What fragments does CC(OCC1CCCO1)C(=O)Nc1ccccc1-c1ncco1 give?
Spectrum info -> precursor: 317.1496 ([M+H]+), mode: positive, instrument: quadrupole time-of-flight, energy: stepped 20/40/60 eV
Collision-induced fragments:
strong (>30%): 85.065 187.087
medium (5-30%): 67.055 129.092 130.066 131.072 161.071 317.150
Collision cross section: 171.4
